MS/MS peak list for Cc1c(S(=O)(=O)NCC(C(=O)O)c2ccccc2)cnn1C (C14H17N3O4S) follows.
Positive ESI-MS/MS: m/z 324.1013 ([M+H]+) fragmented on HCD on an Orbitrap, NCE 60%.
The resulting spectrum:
mz: [56.0492,95.0601,96.0679,97.0758,111.0551,123.0662,159.0222,177.0330]
intensity: [100,10,21,19,17,6,61,10]
ion: [null,"C5H7N2+","C5H8N2+","C5H9N2+",null,null,"C5H7N2O2S+",null]
